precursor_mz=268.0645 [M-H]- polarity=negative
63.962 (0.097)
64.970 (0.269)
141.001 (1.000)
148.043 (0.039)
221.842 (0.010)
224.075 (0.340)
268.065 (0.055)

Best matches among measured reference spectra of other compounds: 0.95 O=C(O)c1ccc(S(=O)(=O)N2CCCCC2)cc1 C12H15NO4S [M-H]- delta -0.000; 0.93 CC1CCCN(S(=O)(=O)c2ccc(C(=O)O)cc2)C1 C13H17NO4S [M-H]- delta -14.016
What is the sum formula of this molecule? C12H15NO4S
Assigned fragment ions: 224.075 C11H14NO2S-, 141.001 C6H5O2S-, 64.970 HO2S-
Which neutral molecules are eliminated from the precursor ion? CO2 (carbon dioxide) to 224.075
Identify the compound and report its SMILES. O=C(O)c1ccccc1S(=O)(=O)N1CCCCC1
Which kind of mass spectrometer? Orbitrap ID-X
Which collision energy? NCE 20
